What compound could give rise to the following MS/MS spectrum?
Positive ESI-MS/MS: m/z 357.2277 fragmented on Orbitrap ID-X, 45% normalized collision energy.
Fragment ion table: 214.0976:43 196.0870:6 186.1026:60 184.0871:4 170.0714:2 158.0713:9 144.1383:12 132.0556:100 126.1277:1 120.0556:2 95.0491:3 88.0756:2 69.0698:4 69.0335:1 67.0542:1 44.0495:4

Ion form [M+H]+; neutral M computed as 357.2277 - 1.0073 = 356.2204.
Considering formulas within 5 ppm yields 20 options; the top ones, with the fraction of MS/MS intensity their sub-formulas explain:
C10H26F2N10O2 -1.1 ppm, 54%
C13H25FN10O +2.1 ppm, 51%
C20H28N4O2 -2.3 ppm, 100%
C13H28N10S -4.2 ppm, 44%
The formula C20H28N4O2 best accounts for the observed fragments, at -2.3 ppm and RDBE 9.
Main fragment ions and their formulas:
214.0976 C12H12N3O+, loss of C8H17NO
196.0870 C12H10N3+, loss of C8H19NO2
186.1026 C11H12N3+, loss of C9H17NO2
184.0871 C11H10N3+, loss of C9H19NO2
158.0713 C9H8N3+, loss of C11H21NO2
144.1383 C8H18NO+, loss of C12H11N3O
132.0556 C7H6N3+, loss of C13H23NO2
69.0698 C5H9+, loss of C15H20N4O2
44.0495 C2H6N+, loss of C18H23N3O2
So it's CC(C)C1CN(C(=O)C2CCN(c3ccc(C#N)cn3)CC2)CCCO1, which fits C20H28N4O2.
Other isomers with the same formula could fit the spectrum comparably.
